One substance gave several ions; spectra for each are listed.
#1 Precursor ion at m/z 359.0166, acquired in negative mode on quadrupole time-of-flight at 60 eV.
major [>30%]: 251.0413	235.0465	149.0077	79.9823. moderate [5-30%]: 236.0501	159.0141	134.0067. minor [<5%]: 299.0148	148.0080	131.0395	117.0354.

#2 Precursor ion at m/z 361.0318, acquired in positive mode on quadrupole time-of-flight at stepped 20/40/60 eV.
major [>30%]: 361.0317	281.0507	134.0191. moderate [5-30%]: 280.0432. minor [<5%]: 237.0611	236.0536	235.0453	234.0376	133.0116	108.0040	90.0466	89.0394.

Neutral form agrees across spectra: 360.0239 from 359.0166 as [M-H]-; 360.0245 from 361.0318 as [M+H]+.
Question: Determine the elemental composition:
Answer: C16H12N2O4S2
Question: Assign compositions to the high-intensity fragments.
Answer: from the [M-H]- precursor, 79.9823 H2NO2S-
Question: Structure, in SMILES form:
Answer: c1(C(=O)O)cccc(-c2nc(-c3ccc(S(N)(=O)=O)cc3)cs2)c1
